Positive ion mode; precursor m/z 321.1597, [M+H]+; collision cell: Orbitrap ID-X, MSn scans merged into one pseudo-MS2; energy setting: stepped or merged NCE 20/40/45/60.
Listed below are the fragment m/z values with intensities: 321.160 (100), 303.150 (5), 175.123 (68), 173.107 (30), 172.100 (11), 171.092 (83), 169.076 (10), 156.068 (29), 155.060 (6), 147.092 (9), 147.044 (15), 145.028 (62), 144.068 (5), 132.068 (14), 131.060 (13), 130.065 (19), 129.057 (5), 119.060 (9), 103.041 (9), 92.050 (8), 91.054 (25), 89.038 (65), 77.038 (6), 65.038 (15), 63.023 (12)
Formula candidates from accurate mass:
C20H20N2O2 (-0.2 ppm), C11H22FN6O2P (-0.5 ppm), C10H18F2N8O2 (+1.1 ppm); 18 CHNOPSFCl formulas within 5 ppm
Give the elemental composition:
C20H20N2O2
Notes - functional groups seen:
amide, aniline nitrogen, benzene ring, piperidine, furan
Annotated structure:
O=C(Nc1ccccc1N1CCCCC1)c1cc2ccccc2o1
